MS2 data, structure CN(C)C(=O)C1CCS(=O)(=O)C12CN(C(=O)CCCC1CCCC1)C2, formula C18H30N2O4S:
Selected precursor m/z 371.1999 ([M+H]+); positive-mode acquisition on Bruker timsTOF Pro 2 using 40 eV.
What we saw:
122.060 100 C7H8NO+
167.118 67 C9H15N2O+
123.068 51 C7H9NO+
121.101 40 C9H13+
108.045 32 C6H6NO+
188.038 28 C7H10NO3S+
93.070 26 C7H9+
109.029 21
154.086 18
124.075 18 C7H10NO+
122.084 17 C7H10N2+
153.102 17 C8H13N2O+
Ion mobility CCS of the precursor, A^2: 194.4
